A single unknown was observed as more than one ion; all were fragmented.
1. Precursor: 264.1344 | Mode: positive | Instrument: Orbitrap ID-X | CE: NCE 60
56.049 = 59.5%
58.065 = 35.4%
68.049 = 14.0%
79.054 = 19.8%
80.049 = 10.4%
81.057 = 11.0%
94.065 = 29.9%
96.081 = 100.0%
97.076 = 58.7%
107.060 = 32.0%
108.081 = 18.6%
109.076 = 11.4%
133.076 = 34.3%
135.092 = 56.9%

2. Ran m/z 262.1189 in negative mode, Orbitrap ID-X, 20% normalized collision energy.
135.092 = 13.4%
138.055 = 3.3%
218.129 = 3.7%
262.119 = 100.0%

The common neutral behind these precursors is 263.1271 from 264.1344 as [M+H]+; 263.1262 from 262.1189 as [M-H]-.
FORMULA: C13H17N3O3
FRAGMENTS: from the [M+H]+ precursor, 135.092 C8H11N2+, 97.076 C5H9N2+, 96.081 C6H10N+, 58.065 C3H8N+, 56.049 C3H6N+
SMILES: Cc1c(C2C(C(=O)O)CC(=O)N2C2CC2)cnn1C
